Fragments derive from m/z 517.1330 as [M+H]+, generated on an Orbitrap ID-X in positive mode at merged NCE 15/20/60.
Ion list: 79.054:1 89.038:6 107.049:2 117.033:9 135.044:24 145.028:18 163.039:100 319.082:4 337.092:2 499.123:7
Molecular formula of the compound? C25H24O12
2D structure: c1c(C=CC(=O)OC2C(O)CC(OC(=O)C=Cc3ccc(O)c(O)c3)(C(=O)O)CC2O)ccc(O)c1O
Give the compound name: 1,4-Dicaffeoylquinic acid
